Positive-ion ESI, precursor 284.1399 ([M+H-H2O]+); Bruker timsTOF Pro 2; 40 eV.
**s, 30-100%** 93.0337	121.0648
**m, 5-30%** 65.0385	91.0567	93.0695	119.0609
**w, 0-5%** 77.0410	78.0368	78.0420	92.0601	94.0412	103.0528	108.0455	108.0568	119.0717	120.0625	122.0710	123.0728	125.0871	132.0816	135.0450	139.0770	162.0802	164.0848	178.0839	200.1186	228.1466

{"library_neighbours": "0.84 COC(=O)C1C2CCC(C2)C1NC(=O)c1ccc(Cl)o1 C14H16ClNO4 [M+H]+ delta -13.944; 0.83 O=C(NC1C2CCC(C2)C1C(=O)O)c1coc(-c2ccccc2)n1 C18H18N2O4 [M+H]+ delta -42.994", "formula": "C16H19N3O3", "smiles": "O=C(NC1C2CCC(C2)C1C(=O)O)c1ccnc(C2CC2)n1"}
